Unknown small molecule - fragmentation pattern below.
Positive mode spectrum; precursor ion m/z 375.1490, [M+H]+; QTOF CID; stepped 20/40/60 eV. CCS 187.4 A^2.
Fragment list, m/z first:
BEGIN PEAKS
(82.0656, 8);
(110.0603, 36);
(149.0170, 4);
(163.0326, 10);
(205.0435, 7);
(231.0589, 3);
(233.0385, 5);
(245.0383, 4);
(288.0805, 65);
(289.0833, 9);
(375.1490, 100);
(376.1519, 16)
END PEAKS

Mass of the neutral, [M+H]+ basis: 375.1490 - 1.0073 = 374.1417 Da
Mass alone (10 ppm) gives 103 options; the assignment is C18H22N4O3S, error +1.2 ppm, RDBE 10.
Assigned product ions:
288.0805 C14H14N3O2S+, loss of morpholine (C4H9NO)
245.0383 C12H9N2O2S+, loss of C6H14N2O
233.0385 C11H9N2O2S+, loss of C7H14N2O
231.0589 C12H11N2OS+, loss of C6H12N2O2
205.0435 C10H9N2OS+, loss of C8H14N2O2
163.0326 C8H7N2S+, loss of C10H16N2O3
149.0170 C7H5N2S+, loss of C11H18N2O3
110.0603 C6H8NO+, loss of C12H15N3O2S
82.0656 C5H8N+, loss of C13H15N3O3S
The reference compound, O=C(Nc1ccc2scnc2c1)C1CC(=O)N(CCN2CCOCC2)C1, has the formula C18H22N4O3S.
